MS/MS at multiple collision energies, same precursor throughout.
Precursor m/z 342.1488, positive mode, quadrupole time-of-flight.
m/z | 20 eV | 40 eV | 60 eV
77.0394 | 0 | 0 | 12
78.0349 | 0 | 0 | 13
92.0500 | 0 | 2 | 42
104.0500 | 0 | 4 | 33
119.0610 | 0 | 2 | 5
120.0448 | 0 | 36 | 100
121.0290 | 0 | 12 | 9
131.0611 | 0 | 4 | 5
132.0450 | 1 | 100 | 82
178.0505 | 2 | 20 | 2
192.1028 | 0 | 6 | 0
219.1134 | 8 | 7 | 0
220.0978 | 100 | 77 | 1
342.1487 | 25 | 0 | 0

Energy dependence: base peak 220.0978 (C12H14NO3+) at low CE -> 120.0448 (C7H6NO+) at high CE.
Question: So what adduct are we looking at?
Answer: [M+H]+
Question: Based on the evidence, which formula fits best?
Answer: C15H23N3O4S
Question: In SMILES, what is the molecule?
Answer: CC(C)OCC(=O)Nc1ccc(C(=O)N=S(C)(=O)N(C)C)cc1
